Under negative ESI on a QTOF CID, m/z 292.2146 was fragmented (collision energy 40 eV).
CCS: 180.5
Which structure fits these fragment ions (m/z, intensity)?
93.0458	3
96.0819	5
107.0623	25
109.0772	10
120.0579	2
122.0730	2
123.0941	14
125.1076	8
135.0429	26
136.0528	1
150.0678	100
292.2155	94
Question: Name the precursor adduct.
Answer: [M-H]-
Question: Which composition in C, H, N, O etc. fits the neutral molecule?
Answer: C15H27N5O
Question: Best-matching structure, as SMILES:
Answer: CCc1cc(NC(=O)N2CC(C)(C)NC(C)(C)C2)n(C)n1
